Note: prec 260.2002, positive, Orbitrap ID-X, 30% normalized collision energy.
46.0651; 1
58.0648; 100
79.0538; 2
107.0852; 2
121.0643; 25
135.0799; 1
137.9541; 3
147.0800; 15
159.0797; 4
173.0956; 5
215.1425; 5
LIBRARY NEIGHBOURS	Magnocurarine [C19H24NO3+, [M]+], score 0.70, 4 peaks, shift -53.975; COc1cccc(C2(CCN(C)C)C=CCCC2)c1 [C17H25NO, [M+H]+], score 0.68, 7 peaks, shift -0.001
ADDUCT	[M+H-H2O]+
CANDIDATE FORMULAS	C12H28ClN5 (+0.6 ppm), C17H27NO2 (-2.5 ppm), C10H24FN7O (+3.1 ppm), C10H27N7S (-5.0 ppm)
FORMULA	C17H27NO2
FRAGMENTS	215.1425 C15H19O+; 173.0956 C12H13O+; 147.0800 C10H11O+; 121.0643 C8H9O+; 58.0648 C3H8N+
NEUTRAL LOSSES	C2H7N (dimethylamine or ethylamine) to 215.1425
RDBE	5
SMILES	C(C(c1ccc(OC)cc1)C1(O)CCCCC1)N(C)C
NAME	venlafaxine
